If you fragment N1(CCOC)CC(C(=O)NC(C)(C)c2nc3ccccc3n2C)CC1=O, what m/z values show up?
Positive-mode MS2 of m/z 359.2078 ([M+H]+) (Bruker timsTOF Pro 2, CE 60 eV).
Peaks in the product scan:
strong (>30%): 133.0769 [C8H9N2+] 173.1080 [C11H13N2+]
medium (5-30%): 92.0501 [C6H6N+] 131.0618 [C8H7N2+] 132.0691 [C8H8N2+] 157.0770 [C10H9N2+] 158.0848 [C10H10N2+]
weak (<5%): 106.0658 [C7H8N+] 110.0607 [C6H8NO+] 119.0610 [C7H7N2+] 145.0768
